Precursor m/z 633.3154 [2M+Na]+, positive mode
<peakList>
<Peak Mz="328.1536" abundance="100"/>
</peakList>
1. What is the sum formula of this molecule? C17H23NO4
2. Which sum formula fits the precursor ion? C34H46N2NaO8+
3. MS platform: Bruker timsTOF Pro 2
4. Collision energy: 20/40/60 eV combined
5. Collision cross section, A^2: 262.0
